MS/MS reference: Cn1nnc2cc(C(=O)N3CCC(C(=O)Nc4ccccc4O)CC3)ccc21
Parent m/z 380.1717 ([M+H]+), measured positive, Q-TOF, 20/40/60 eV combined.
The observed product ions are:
strong (>30%): 104.0504 132.0453 160.0515 271.1198 380.1722
medium (5-30%): 117.0217 243.1250
weak (<5%): 77.0393 78.0344 105.0343 112.0765 203.1187
